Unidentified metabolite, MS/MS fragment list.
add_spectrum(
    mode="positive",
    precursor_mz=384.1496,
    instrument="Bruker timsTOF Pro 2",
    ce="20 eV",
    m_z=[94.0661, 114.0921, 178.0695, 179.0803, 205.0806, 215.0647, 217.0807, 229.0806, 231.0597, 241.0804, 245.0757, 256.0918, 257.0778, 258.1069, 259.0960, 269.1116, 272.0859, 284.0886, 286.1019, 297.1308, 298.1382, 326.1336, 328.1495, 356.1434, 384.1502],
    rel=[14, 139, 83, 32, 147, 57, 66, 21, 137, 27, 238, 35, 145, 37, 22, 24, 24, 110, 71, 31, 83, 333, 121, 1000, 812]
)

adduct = [M+H]+
formula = C19H21N5O2S
name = N-[4-(2,4-dimethylphenyl)-1,3-thiazol-2-yl]-1-[(3-methyloxetan-3-yl)methyl]-1H-1,2,3-triazole-4-carboxamide
smiles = Cc1ccc(-c2csc(NC(=O)c3cn(CC4(C)COC4)nn3)n2)c(C)c1
